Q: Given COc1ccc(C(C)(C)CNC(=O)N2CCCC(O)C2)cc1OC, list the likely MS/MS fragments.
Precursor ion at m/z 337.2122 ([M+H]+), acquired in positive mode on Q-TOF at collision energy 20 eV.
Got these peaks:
{"MZ": [337.2127, 236.1286, 210.1494, 199.1448, 193.1232, 151.0764, 145.0977, 128.0713, 127.0877, 102.0916, 84.0808], "int": [1.00, 0.02, 0.04, 0.08, 0.49, 0.03, 0.33, 0.20, 0.02, 0.89, 0.18], "assignment": ["C18H29N2O4+", "C13H18NO3+", "C12H20NO2+", "C10H19N2O2+", "C12H17O2+", "", "C6H13N2O2+", "C6H10NO2+", "C6H11N2O+", "C5H12NO+", "C5H10N+"]}
Collision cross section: 174.6
